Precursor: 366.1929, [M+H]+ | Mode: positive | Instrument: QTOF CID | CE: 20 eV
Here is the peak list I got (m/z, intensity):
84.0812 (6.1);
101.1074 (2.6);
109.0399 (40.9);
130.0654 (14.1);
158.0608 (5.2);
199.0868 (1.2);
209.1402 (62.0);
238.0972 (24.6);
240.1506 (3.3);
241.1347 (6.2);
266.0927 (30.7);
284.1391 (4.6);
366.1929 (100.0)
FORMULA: C20H23N5O2
SMILES: Cn1cc(C(=O)NC2CCN(C(=O)Cc3c[nH]c4ccccc34)CC2)cn1
